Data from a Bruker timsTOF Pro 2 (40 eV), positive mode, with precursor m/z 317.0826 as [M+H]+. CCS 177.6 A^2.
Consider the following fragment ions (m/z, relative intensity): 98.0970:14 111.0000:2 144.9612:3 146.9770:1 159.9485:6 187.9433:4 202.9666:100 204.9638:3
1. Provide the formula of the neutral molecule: C14H18Cl2N2O2
2. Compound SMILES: COc1cc(Cl)c(Cl)cc1C(=O)NC1CC(N(C)C)C1
